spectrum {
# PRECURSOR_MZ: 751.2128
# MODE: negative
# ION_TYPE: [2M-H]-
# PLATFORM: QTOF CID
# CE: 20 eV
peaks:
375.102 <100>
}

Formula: C18H20N2O5S
Fragments: 375.102 C18H19N2O5S-
Rdbe: 10
